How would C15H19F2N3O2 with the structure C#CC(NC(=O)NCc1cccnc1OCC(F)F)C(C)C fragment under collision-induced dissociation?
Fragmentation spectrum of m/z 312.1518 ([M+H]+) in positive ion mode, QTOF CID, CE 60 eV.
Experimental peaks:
78.0341 0.11 C5H4N+ | 80.0500 0.17 C5H6N+ | 92.0499 1.00 C6H6N+ | 94.0646 0.10 C6H8N+
108.0450 0.09 | 110.0404 0.15 C6H5FN+ | 124.0562 0.11 C7H7FN+ | 144.0629 0.13 C7H8F2N+
Ion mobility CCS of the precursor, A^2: 168.4
